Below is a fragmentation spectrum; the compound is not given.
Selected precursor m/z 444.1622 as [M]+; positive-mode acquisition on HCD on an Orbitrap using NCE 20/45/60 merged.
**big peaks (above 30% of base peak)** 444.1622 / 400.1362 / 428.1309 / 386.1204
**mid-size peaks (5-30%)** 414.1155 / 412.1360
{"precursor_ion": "C27H23FNO4+", "formula": "C27H23FNO4+", "groups": "methoxy; benzene ring; pyridine; aryl fluoride", "smiles": "COc1ccc2c(Cc3ccccc3F)c3[n+](cc2c1OC)CCc1cc2c(cc1-3)OCO2"}
